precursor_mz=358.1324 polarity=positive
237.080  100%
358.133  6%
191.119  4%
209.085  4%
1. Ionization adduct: [M+H]+
2. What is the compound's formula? C19H20ClN3O2
3. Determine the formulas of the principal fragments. 237.080 C12H14ClN2O+, 209.085 C11H14ClN2+, 191.119 C11H15N2O+
4. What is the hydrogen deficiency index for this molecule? 11
5. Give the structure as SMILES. CN(CC(=O)Nc1ccccc1)C1CCN(c2ccccc2Cl)C1=O
6. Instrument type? Bruker timsTOF Pro 2
7. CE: 20 eV
8. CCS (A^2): 185.1
